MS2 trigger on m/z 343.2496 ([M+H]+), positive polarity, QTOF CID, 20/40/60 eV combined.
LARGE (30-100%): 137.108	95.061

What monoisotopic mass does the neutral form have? 342.2420
Which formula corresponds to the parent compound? C20H30N4O
Report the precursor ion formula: C20H31N4O+
How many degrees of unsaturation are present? 8
What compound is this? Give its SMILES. n1(C(C)C)cc(CNCC2OCCN(C)C2c2ccccc2)c(C)n1
